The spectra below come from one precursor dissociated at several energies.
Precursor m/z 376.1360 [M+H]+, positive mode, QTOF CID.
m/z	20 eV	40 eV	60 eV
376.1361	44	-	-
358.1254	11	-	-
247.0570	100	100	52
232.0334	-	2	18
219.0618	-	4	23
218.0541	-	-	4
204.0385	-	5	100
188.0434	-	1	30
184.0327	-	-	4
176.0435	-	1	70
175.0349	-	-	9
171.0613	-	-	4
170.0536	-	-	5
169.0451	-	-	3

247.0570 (C14H9F2O2+) rules the low-energy spectrum, and 204.0385 (C12H6F2O+) rules the high-energy one.
formula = C20H19F2NO4
smiles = COc1ccc(-c2ccc(C(=O)N3CCCC(C(=O)O)C3)c(F)c2)c(F)c1
